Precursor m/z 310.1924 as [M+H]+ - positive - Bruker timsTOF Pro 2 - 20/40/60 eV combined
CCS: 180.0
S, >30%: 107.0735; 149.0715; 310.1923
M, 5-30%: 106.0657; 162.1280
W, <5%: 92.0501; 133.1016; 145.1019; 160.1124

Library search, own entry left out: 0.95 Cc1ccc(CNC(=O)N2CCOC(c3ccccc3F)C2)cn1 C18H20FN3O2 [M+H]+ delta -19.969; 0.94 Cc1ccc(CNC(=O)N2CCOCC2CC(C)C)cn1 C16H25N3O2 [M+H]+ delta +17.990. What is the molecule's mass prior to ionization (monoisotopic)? 309.1841. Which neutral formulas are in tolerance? C18H28ClNO (-2.6 ppm), C19H23N3O (+3.3 ppm), C14H29FNO3P (-5.8 ppm); 14 CHNOPSFCl formulas within 10 ppm. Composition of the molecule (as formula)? C19H23N3O. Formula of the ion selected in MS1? C19H24N3O+. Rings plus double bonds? 10. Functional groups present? urea; benzene ring; pyridine. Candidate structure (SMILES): C1c2c(C)cc(C)cc2CCN1C(=O)NCc1ccc(C)nc1.
